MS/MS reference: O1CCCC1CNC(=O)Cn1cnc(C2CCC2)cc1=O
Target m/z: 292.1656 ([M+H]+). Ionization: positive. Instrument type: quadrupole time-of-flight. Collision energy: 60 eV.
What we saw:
68.051|6
77.040|25
79.055|14
80.050|15
82.066|3
84.081|6
96.045|100
105.045|3
107.050|5
107.061|9
108.045|6
123.056|84
124.077|9
135.056|35
151.087|5
163.051|5
CCS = 177.4
